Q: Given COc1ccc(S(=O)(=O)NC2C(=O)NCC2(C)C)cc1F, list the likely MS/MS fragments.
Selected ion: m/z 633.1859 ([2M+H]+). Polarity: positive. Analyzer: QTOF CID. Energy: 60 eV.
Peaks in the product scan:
173.007   100, 189.001   22, 125.039   21, 125.043   8, 141.035   8, 204.118   2
CCS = 239.6
